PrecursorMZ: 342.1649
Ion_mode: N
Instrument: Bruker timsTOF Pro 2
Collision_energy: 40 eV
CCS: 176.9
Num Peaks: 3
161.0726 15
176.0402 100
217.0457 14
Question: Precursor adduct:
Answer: [M-H]-
Question: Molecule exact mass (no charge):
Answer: 343.1718
Question: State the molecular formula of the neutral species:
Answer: C19H25N3OS
Question: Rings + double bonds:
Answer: 9
Question: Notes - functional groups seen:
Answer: amide; nitrile; thioether; pyridine
Question: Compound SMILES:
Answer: Cc1nc(SCC(=O)NCCC2=CCCCC2)c(C#N)c(C)c1C
